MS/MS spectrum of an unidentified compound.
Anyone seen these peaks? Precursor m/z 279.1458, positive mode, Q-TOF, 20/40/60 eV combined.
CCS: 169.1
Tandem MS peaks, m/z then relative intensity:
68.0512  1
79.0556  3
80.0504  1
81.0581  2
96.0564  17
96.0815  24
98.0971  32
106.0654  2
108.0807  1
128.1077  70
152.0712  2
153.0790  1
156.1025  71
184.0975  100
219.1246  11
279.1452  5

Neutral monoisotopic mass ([M+H]+): 279.1458 - 1.0073 = 278.1385 Da
Accurate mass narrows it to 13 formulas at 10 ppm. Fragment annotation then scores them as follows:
C10H19FN4O4 -1.8 ppm, 99%
C13H18N4O3 +2.3 ppm, 100%
C11H23N2O4P -3.7 ppm, 99%
C8H19ClN8O +5.4 ppm, 99%
C10H22N4O3S -9.8 ppm, 96%
Top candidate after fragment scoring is C13H18N4O3 at +2.3 ppm with RDBE 7.
Fragment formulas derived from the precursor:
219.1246 C11H15N4O+, loss of C2H4O2
184.0975 C9H14NO3+, loss of C4H5N3
156.1025 C8H14NO2+, loss of C5H5N3O
128.1077 C7H14NO+, loss of C6H5N3O2
98.0971 C6H12N+, loss of C7H7N3O3
96.0815 C6H10N+, loss of C7H9N3O3
96.0564 C4H6N3+, loss of C9H13NO3
Cleaved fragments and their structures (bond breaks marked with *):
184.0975 *C(=O)CN1CCCCC(OC)C1=O
156.1025 *CN1CCCCC(OC)C1=O
96.0564 *Nc1cncnc1
Result: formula C13H18N4O3, SMILES COC1CCCCN(CC(=O)Nc2cncnc2)C1=O
Note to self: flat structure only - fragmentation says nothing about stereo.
